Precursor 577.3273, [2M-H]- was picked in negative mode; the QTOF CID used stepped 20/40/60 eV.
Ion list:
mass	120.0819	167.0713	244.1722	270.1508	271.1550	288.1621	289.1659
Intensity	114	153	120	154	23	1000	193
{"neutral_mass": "289.1678", "formula": "C17H23NO3", "rdbe": "7", "smiles": "CCc1cccc(NC(=O)CC2(C(=O)O)CCCCC2)c1"}
